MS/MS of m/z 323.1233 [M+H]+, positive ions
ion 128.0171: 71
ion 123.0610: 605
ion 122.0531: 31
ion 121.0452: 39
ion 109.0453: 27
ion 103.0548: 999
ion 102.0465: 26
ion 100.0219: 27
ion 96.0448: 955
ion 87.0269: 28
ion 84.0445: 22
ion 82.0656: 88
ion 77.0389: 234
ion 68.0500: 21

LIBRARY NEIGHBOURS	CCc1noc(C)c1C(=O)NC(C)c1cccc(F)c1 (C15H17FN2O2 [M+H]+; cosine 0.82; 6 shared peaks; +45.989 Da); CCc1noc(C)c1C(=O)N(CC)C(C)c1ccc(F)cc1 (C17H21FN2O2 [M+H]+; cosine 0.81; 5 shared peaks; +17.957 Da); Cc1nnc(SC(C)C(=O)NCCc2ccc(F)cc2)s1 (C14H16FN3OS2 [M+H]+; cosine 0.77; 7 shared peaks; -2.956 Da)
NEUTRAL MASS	322.1151
CANDIDATE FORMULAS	C17H23O2PS (+1.2 ppm), C16H19FN2O2S (+2.8 ppm), C15H21ClF2O3 (+4.0 ppm), C9H19F4N4O2P (-6.7 ppm); 62 CHNOPSFCl formulas within 10 ppm
FORMULA	C16H19FN2O2S
FRAGMENTS	123.0610 C8H8F+, 103.0548 C8H7+, 96.0448 C5H6NO+, 82.0656 C5H8N+, 77.0389 C6H5+
DIAGNOSTIC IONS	109.0453 = fluorobenzyl, 77.0389 = phenyl
SMILES	Cc1cc(CSC(C)C(=O)NCCc2ccc(F)cc2)on1
INSTRUMENT	Bruker timsTOF Pro 2
COLLISION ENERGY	60 eV
CCS	170.3
